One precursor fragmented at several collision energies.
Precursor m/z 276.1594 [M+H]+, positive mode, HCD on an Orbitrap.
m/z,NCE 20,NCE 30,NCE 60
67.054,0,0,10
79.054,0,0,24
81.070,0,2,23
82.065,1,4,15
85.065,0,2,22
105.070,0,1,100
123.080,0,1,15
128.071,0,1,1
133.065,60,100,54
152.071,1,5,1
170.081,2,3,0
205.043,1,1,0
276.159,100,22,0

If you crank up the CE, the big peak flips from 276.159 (C16H22NO3+) to 105.070 (C8H9+).
State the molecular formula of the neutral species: C16H21NO3. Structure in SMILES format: Cc1cccc(C(=O)N2CCC(CC(=O)O)CC2)c1C.
